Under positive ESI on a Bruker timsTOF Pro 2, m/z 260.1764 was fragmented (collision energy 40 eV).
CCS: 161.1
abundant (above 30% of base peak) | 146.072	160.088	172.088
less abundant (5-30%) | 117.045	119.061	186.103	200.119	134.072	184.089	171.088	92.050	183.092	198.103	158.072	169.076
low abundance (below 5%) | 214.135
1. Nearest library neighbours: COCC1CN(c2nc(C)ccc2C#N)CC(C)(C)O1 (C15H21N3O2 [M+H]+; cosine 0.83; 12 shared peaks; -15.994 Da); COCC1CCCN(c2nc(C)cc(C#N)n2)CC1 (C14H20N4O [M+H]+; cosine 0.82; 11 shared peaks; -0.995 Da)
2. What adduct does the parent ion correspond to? [M+H]+
3. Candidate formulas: C15H21N3O (+2.6 ppm), C10H21F4N3 (+7.6 ppm), C8H18FN9 (+8.5 ppm); 6 CHNOPSFCl formulas within 10 ppm
4. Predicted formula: C15H21N3O
5. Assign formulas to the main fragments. 172.088 C10H10N3+; 160.088 C9H10N3+; 146.072 C8H8N3+; 119.061 C7H7N2+; 117.045 C7H5N2+
6. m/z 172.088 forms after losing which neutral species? C5H12O
7. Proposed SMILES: Cc1ccnc(N2CCC(CO)(C(C)C)C2)c1C#N
